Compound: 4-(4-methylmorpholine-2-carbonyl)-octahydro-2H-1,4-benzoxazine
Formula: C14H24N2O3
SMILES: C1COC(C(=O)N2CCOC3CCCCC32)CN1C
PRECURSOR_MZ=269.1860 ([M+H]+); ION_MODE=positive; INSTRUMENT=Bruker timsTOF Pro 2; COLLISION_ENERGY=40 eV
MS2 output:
      M/Z    height
===================
   70.066        19
   72.081         9
  100.076       100
  142.123        11
